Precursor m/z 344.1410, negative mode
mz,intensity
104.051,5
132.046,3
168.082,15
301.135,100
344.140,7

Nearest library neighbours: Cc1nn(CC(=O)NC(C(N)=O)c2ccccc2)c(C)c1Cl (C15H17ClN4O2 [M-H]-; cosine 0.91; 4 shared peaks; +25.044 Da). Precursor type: [M-H]-. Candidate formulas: C13H21ClFN7O (+0.8 ppm), C21H19N3O2 (+1.6 ppm), C11H25F2N5OS2 (+4.1 ppm), C14H24FN5S2 (+7.4 ppm); 59 CHNOPSFCl formulas within 10 ppm. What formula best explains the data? C21H19N3O2. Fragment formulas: 301.135 C20H17N2O-; 168.082 C12H10N-; 104.051 C7H6N-. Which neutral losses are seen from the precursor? CHNO (isocyanic acid) to 301.135. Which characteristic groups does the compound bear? amide, benzene ring, pyridine. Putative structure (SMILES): Cc1nc(-c2ccccc2)ccc1C(=O)NC(C(N)=O)c1ccccc1. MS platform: Bruker timsTOF Pro 2. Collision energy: 20 eV. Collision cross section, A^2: 191.9.
